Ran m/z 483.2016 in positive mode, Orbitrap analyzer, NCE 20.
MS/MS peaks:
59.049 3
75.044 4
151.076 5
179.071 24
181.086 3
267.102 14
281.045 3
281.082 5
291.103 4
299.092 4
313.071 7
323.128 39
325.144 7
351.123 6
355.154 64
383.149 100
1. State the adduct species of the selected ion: [M+H]+
2. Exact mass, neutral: 482.1941
3. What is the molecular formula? C27H30O8
4. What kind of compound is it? Tannins / Hydrolyzable tannins
5. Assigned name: Heteroclitin D
6. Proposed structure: CC=C(C)C(=O)OC1c2cc3c(c4c2C2(CO4)C(=O)C(OC)=C(OC)C=C2CC(C)C1C)OCO3
7. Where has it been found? Kadsura heteroclita, Kadsura interior, Schisandra arisanensis, among others
